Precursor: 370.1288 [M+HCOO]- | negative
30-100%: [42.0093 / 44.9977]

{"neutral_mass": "325.1306", "formula": "C14H20ClN5O2", "groups": "methoxy; benzene ring; aryl chloride", "smiles": "CCCCn1nnnc1NCc1cc(Cl)c(OC)c(OC)c1", "instrument": "Orbitrap ID-X", "collision_energy": "NCE 60%"}
